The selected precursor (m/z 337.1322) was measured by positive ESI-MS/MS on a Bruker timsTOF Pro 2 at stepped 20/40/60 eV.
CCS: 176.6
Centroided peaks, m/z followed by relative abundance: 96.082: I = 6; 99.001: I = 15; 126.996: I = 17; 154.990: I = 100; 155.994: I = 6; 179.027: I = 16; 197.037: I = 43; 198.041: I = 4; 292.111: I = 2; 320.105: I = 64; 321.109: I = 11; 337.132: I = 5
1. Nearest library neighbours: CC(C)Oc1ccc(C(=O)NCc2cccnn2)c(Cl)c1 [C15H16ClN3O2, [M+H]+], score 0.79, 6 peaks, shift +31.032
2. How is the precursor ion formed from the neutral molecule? [M+H]+
3. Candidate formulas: C13H22F2N4S2 (-1.4 ppm), C17H21ClN2O3 (+2.5 ppm), C21H21O2P (-8.9 ppm); 66 CHNOPSFCl formulas within 10 ppm
4. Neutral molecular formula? C17H21ClN2O3
5. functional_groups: amide, benzene ring, pyrrolidine, aryl chloride
6. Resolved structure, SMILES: c1(OC(C)C)ccc(Cl)cc1C(=O)N1C2CCC1(C(N)=O)CC2
